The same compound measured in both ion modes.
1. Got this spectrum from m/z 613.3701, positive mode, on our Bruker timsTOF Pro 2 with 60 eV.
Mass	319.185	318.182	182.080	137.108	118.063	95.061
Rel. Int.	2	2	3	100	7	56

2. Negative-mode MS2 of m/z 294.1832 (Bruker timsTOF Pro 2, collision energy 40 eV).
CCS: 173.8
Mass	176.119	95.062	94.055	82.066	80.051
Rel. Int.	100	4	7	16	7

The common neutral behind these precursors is 295.1904 from 613.3701 as [2M+Na]+, 295.1905 from 294.1832 as [M-H]-.
formula	C15H25N3O3
fragments	from the [M-H]- precursor, 176.119 C10H14N3-, 95.062 C5H7N2-, 94.055 C5H6N2-, 82.066 C5H8N-, 80.051 C5H6N-
smiles	COCC1(C(=O)O)CCCN1Cc1cn(C(C)C)nc1C
